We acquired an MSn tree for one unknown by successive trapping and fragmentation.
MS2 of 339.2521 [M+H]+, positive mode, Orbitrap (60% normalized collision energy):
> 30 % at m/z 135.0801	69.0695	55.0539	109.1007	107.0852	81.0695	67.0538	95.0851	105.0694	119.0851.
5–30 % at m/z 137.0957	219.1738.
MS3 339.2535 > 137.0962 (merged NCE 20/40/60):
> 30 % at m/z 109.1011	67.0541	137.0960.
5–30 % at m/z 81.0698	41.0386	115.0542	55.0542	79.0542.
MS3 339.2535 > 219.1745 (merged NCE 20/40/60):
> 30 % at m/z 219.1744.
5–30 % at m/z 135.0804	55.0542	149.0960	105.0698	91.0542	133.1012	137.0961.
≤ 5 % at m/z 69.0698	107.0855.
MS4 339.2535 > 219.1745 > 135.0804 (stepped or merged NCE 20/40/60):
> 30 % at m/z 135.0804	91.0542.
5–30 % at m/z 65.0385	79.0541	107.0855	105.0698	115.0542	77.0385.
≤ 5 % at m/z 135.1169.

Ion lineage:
C20H35O4+ -(C11H22O3)-> C9H13O+
C20H35O4+ -(C5H12O3)-> C15H23O+ -(C6H12)-> C9H11O+
FORMULA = C20H34O4
SMILES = C(O)(CO)C(C)(O)CCC1C(C)=CC(=O)C2C(C)(C)CCCC12C
